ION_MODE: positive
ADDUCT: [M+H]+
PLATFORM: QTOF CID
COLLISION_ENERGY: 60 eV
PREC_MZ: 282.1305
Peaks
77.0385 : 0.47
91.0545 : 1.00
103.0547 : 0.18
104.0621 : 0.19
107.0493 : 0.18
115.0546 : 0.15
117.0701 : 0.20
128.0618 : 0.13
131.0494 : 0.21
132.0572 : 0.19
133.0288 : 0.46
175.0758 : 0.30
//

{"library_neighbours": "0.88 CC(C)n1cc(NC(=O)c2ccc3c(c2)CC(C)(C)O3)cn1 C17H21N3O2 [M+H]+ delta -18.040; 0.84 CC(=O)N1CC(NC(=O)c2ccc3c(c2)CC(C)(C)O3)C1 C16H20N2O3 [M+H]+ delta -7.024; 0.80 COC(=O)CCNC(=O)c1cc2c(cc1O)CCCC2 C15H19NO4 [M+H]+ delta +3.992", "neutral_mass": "281.1227", "formula": "C15H17F2NO2", "fragments": "175.0758 C11H11O2+; 133.0288 C8H5O2+; 132.0572 C9H8O+; 131.0494 C9H7O+; 117.0701 C9H9+; 104.0621 C8H8+; 91.0545 C7H7+; 77.0385 C6H5+", "diagnostic_ions": "91.0545 = benzyl/tropylium, 77.0385 = phenyl", "rdbe": "7", "smiles": "CC1(C)Cc2cc(C(=O)NC3CC3C(F)F)ccc2O1", "name": "N-[(1S,2S)-2-(difluoromethyl)cyclopropyl]-2,2-dimethyl-2,3-dihydro-1-benzofuran-5-carboxamide"}
